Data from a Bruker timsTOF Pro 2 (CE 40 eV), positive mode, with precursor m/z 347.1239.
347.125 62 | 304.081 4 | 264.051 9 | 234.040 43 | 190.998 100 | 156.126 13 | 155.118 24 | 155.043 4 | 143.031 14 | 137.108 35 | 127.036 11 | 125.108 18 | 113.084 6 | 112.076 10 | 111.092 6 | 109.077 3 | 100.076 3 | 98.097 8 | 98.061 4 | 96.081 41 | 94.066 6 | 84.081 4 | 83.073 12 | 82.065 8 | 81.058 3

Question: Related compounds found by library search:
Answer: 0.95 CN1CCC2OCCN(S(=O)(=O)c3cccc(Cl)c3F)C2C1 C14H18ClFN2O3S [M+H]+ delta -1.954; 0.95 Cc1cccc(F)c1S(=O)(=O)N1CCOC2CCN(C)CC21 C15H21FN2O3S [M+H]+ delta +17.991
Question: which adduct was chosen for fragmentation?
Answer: [M+H]+
Question: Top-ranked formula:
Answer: C15H20F2N2O3S
Question: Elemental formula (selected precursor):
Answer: C15H21F2N2O3S+
Question: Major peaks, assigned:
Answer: 234.040 C9H10F2NO2S+; 190.998 C7H5F2O2S+; 96.081 C6H10N+
Question: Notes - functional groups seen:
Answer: tertiary amine, sulfonamide, benzene ring, piperidine, morpholine, aryl fluoride
Question: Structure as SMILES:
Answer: Cc1cc(S(=O)(=O)N2CCOC3CCN(C)CC32)c(F)cc1F
